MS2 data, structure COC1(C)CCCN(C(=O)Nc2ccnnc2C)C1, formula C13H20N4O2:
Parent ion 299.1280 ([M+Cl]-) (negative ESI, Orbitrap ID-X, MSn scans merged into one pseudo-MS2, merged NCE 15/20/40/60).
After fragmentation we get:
41.998	161	CNO-
108.057	204	C5H6N3-
134.036	304	C6H4N3O-
231.125	383	C12H15N4O-
263.151	999	C13H19N4O2-
